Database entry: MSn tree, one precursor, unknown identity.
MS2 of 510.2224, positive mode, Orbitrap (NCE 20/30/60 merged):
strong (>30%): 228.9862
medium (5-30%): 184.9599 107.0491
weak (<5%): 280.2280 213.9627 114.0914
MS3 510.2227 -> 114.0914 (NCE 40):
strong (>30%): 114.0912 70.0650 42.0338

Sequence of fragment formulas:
C26H41BrNO4+ -(C20H29BrO3)-> C6H12NO+
Ion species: [M]+
Which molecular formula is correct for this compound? C26H41BrNO4+
Which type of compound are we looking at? Monoterpenoids
Name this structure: Pinaverium
Candidate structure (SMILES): COc1cc(Br)c(C[N+]2(CCOCCC3CCC4CC3C4(C)C)CCOCC2)cc1OC
